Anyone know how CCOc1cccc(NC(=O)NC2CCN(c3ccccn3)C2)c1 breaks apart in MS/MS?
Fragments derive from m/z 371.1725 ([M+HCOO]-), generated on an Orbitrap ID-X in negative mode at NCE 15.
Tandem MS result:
productMz = 44.9977 rel = 0.58,
productMz = 136.0763 rel = 0.49 id = C8H10NO-,
productMz = 325.1671 rel = 1.00 id = C18H21N4O2-,
productMz = 371.1727 rel = 0.02
